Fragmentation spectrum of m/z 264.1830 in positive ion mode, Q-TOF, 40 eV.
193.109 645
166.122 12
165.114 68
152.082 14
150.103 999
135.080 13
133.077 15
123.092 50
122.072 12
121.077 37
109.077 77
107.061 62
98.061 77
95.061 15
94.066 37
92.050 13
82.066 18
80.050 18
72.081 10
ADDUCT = [M+H]+
NEUTRAL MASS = 263.1746
FORMULA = C13H21N5O
FRAGMENTS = 193.109 C9H13N4O+, 165.114 C8H13N4+, 150.103 C8H12N3+, 121.077 C7H9N2+, 109.077 C6H9N2+, 107.061 C6H7N2+, 98.061 C5H8NO+
NAME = N-{[2-(dimethylamino)-6-methylpyrimidin-4-yl]methyl}pyrrolidine-1-carboxamide
SMILES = n1c(C)cc(CNC(=O)N2CCCC2)nc1N(C)C
